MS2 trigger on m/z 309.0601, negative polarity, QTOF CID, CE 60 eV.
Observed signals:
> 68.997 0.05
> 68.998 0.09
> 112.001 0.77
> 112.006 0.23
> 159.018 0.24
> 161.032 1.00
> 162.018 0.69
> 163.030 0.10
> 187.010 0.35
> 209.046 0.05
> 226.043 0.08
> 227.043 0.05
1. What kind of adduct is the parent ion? [M-H]-
2. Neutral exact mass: 310.0678
3. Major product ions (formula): 161.032 C6H4F3N2-; 159.018 C6H2F3N2-; 68.997 CF3-
4. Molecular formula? C13H9F3N4O2
5. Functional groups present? amide; pyridine; trifluoromethyl
6. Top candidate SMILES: c1c(C(F)(F)F)ccnc1NC(=O)c1ccc(C(N)=O)cn1
7. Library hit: N2-[4-(trifluoromethyl)pyridin-2-yl]pyridine-2,5-dicarboxamide
